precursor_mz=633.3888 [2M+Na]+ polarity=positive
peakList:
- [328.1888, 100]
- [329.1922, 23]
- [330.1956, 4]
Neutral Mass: 305.1991
Formula: C18H27NO3
Fragments: 328.1888 C18H27NNaO3+
Instrument: Bruker timsTOF Pro 2
Collision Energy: 40 eV
Ccs: 274.2
